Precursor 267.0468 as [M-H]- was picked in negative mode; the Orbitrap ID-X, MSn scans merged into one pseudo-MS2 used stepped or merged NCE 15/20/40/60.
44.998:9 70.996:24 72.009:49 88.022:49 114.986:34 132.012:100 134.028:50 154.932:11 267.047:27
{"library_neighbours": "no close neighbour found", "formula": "C8H16N2O4S2", "fragments": "134.028 C4H8NO2S-; 132.012 C4H6NO2S-; 88.022 C3H6NS-", "class": "Carboxylic acids and derivatives / Amino acids, peptides, and analogues", "np_class": "Amino acids and Peptides > Small peptides > Aminoacids", "smiles": "NC(CCSSCCC(N)C(=O)O)C(=O)O", "main_genus": "Homo"}
